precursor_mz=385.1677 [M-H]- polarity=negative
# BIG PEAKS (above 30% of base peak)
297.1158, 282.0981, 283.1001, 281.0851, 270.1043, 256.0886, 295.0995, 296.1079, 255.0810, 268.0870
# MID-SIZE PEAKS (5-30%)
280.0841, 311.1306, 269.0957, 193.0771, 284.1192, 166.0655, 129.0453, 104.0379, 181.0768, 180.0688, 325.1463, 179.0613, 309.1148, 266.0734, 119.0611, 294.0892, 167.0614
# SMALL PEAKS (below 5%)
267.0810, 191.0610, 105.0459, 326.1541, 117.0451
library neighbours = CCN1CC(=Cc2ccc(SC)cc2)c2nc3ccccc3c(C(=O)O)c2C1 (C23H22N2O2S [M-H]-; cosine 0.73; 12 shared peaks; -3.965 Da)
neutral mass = 386.1743
formula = C23H22N4O2
fragments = 297.1158 C19H13N4-; 295.0995 C19H11N4-; 270.1043 C18H12N3-; 268.0870 C18H10N3-; 256.0886 C17H10N3-
smiles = CCN1CC(=Cc2cc(C#N)n(C)c2C)c2nc3ccccc3c(C(=O)O)c2C1
instrument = Bruker timsTOF Pro 2
collision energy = 60 eV
ccs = 207.1
